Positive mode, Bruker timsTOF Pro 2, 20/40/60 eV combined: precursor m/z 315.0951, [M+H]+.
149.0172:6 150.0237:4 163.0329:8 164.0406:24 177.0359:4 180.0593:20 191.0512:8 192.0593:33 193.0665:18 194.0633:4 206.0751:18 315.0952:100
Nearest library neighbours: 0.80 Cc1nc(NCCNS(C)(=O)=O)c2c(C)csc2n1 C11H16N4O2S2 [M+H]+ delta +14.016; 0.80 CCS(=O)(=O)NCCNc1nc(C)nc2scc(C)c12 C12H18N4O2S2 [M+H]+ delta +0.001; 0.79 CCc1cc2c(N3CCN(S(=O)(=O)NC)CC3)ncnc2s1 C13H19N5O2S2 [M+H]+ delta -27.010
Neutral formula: C12H18N4O2S2
Give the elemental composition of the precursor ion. C12H19N4O2S2+
Which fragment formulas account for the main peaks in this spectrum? 192.0593 C9H10N3S+, 180.0593 C8H10N3S+, 164.0406 C8H8N2S+
SMILES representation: CCc1cc2c(NCCNS(=O)(=O)CC)ncnc2s1
